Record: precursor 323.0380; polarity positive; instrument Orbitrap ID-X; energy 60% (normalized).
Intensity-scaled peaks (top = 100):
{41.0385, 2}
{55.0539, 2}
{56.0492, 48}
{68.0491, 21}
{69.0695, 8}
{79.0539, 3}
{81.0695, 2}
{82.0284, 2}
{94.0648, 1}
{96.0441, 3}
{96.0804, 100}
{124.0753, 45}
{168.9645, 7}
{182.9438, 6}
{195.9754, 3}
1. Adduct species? [M+H]+
2. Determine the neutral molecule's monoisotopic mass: 322.0317
3. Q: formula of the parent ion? C14H16BrN2O2+
4. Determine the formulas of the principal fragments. 124.0753 C7H10NO+, 96.0804 C6H10N+, 56.0492 C3H6N+
5. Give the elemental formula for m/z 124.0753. C7H10NO+
6. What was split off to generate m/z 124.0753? C7H6BrNO
7. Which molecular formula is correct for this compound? C14H15BrN2O2
8. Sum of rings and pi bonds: 8
9. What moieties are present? amide; lactam; benzene ring; aryl bromide
10. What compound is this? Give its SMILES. O=C(NC1CC(=O)N(C2CC2)C1)c1ccc(Br)cc1
11. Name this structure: 4-bromo-N-(1-cyclopropyl-5-oxopyrrolidin-3-yl)benzamide
